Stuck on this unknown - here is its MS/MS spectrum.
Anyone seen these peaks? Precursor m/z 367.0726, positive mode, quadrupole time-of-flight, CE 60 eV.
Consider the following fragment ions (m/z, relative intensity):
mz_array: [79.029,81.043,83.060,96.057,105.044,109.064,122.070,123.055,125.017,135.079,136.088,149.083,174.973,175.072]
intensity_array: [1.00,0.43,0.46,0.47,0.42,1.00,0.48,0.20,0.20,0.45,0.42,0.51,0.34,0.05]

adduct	[M+H]+
formula	C16H16Cl2N4O2
smiles	O=C(O)C(c1cccc(Cl)c1Cl)N1CCN(c2cnccn2)CC1
